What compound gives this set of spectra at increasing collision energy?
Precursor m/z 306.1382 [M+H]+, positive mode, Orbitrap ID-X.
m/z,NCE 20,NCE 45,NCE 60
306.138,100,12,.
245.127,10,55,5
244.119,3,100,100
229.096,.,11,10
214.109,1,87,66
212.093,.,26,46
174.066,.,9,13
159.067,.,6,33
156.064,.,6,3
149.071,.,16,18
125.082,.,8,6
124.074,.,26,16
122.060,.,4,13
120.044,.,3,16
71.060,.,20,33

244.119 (C12H14N5O+) becomes the base peak at high energy, while 306.138 (C14H20N5OS+) holds that role at low energy.
Fragments: 245.127 C12H15N5O+, 244.119 C12H14N5O+, 229.096 C11H11N5O+, 214.109 C11H12N5+, 212.093 C11H10N5+, 124.074 C5H8N4+, 122.060 C7H8NO+, 120.044 C7H6NO+
Formula: C14H19N5OS
Name: 6-[1-(ethylsulfanyl)ethyl]-N-(2-methoxyphenyl)-1,3,5-triazine-2,4-diamine
Smiles: c1(Nc2nc(N)nc(C(C)SCC)n2)ccccc1OC
